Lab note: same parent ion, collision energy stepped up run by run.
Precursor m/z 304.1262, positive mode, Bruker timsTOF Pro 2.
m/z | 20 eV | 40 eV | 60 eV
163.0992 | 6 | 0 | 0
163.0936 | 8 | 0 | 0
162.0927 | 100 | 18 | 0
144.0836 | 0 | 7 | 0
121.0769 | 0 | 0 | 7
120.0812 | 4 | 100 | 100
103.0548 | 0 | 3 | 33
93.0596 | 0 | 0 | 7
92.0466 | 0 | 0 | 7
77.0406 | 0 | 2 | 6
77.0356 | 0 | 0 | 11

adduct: [M+H]+
fragments: 120.0812 C8H10N+, 103.0548 C8H7+
formula: C13H16F3N3O2
smiles: CC(=O)Nc1cccc(C(C)NC(=O)NCC(F)(F)F)c1
